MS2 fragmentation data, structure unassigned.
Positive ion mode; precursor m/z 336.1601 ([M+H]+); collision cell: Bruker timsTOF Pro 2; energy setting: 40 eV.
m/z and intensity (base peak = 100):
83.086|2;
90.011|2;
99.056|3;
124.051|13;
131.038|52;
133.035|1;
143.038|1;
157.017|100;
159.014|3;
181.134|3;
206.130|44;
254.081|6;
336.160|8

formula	C16H22ClN5O
smiles	Cc1c(Cl)c(C(=O)Nc2cc(C3CCCCC3)nn2C)nn1C
